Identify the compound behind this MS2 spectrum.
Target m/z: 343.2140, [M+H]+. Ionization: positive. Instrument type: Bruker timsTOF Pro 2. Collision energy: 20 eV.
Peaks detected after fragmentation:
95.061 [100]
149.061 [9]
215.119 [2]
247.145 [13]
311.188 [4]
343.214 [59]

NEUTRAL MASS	342.2056
PRECURSOR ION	C19H27N4O2+
FRAGMENTS	311.188 C18H23N4O+, 247.145 C14H19N2O2+, 149.061 C9H9O2+, 95.061 C5H7N2+
FORMULA	C19H26N4O2
RDBE	9
SMILES	Cn1cc(CN2CCCN(C(=O)c3ccccc3COC)CC2)cn1
